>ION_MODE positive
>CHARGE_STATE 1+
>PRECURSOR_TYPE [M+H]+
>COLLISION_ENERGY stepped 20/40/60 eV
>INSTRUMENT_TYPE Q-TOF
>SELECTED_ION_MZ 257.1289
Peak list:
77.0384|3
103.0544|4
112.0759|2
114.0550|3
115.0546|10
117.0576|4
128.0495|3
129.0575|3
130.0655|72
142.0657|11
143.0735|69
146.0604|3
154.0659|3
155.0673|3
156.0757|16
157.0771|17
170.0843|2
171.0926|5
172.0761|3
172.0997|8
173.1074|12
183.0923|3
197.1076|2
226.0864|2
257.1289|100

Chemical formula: C15H16N2O2
Label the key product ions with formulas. 173.1074 C11H13N2+; 172.0997 C11H12N2+; 171.0926 C11H11N2+; 157.0771 C10H9N2+; 143.0735 C10H9N+; 142.0657 C10H8N+; 130.0655 C9H8N+; 77.0384 C6H5+
Signature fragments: 77.0384 = phenyl
Elucidated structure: C1CC1(O)C(=O)N(C)Cc1ccnc2ccccc12
